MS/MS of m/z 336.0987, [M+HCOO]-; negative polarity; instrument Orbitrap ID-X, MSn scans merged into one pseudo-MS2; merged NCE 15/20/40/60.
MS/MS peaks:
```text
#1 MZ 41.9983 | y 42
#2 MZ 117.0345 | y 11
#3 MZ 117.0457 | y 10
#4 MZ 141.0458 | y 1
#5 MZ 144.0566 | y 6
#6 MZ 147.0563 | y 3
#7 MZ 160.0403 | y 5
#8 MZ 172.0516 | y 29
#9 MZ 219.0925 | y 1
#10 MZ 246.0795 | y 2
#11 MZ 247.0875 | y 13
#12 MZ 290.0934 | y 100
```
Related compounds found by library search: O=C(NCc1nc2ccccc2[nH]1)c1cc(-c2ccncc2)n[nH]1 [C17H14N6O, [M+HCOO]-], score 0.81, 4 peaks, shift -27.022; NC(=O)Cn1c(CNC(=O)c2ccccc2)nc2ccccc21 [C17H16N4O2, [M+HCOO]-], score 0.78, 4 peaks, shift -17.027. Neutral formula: C17H13N3O2. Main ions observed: 290.0934 C17H12N3O2-; 172.0516 C9H6N3O-; 160.0403 C9H6NO2-; 144.0566 C8H6N3-; 117.0457 C7H5N2-; 117.0345 C8H5O-; 41.9983 CNO-. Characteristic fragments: 41.9983 = cyanate. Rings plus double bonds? 13. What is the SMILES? c1cccc2occ(C(=O)NCc3nc4ccccc4[nH]3)c12.
